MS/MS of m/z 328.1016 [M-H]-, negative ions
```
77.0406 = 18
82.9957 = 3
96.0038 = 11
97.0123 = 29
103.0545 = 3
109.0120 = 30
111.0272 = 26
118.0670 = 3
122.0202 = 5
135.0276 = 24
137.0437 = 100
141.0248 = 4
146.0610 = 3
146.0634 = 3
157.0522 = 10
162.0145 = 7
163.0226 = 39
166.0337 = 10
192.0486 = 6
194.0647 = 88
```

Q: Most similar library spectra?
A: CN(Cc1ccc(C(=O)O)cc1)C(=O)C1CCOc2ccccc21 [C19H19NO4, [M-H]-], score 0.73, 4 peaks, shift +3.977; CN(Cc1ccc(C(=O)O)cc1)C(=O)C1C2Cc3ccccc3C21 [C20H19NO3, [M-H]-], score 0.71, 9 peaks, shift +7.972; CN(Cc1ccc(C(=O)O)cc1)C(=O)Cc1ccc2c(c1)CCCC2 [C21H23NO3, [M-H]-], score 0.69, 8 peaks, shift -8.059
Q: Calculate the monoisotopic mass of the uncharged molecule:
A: 329.1086
Q: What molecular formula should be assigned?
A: C18H19NO3S
Q: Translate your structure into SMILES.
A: Cc1ccsc1C1CC1C(=O)N(C)Cc1ccc(C(=O)O)cc1
Q: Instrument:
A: Bruker timsTOF Pro 2
Q: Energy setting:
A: 40 eV
Q: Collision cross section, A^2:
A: 181.5
